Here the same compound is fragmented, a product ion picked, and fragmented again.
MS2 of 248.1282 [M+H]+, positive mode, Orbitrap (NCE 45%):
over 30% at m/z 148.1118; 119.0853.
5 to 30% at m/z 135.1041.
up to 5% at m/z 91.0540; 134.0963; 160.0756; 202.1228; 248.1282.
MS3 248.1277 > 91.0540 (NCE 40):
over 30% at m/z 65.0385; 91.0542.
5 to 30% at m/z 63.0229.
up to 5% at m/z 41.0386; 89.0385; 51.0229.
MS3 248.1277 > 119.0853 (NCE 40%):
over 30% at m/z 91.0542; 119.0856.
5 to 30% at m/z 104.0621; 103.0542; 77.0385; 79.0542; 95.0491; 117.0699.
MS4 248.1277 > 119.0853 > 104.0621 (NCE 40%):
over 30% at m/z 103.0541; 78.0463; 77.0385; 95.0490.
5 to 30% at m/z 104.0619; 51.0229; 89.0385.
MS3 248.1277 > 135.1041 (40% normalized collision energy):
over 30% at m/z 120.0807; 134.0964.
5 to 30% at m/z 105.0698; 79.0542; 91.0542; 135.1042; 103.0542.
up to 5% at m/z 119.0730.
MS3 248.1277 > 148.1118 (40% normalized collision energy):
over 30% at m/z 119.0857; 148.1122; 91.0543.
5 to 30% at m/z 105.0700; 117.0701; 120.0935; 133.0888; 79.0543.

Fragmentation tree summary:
C14H18NO3+ -(C5H7NO3)-> C9H11+ -(CH3)-> C8H8+
C14H18NO3+ -(C5H5O3)-> C9H13N+
C14H18NO3+ -(C4H4O3)-> C10H14N+
Which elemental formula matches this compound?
C14H17NO3
What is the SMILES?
Cc1cc(C)cc(C)c1N1CC(C(=O)O)CC1=O
